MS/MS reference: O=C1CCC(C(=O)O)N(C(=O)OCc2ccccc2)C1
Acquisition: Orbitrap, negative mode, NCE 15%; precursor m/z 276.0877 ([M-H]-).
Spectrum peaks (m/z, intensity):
big peaks: 168.029
mid-size peaks: 124.040 125.024 276.087
small peaks: 96.045 135.045
